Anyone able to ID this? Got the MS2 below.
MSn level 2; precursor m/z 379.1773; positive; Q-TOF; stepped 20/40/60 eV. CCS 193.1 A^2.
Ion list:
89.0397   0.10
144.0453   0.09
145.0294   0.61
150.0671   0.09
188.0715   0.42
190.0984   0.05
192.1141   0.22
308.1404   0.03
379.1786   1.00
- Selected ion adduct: [M+H]+
- So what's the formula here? C21H22N4O3
- Structure, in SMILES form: O=C(c1cc2ccccc2o1)N1CCOC(c2ccnc(N3CCCC3)n2)C1
